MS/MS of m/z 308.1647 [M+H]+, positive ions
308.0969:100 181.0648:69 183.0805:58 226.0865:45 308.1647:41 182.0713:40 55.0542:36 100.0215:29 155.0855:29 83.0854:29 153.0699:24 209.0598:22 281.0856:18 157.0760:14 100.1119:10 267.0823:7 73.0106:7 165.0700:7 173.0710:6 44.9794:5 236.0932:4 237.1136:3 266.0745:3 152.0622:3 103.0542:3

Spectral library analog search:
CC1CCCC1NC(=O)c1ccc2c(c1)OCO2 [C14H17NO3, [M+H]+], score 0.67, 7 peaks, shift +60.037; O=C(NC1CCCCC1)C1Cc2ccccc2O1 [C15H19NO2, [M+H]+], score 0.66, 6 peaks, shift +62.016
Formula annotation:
C20H21NO2
Structure, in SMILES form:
O=C(Cc1coc2ccc3ccccc3c12)NC1CCCCC1
Which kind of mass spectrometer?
Orbitrap ID-X
Which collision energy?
merged NCE 20/45/60
